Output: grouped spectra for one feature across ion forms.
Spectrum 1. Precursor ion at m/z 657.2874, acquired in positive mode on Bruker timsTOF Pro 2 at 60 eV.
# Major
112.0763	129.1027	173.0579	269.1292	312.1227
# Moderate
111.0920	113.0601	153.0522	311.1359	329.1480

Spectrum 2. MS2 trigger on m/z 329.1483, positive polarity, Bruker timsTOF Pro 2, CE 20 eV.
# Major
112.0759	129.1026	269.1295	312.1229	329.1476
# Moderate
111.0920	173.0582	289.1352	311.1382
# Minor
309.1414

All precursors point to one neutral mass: 328.1401 from 657.2874 as [2M+H]+, 328.1410 from 329.1483 as [M+H]+.
FORMULA	C16H19F3N2O2
FRAGMENTS	from the [2M+H]+ precursor, 129.1027 C6H13N2O+; 112.0763 C6H10NO+; 111.0920 C6H11N2+
SMILES	CC1NC(=O)CCC1NC(=O)CCc1ccccc1C(F)(F)F
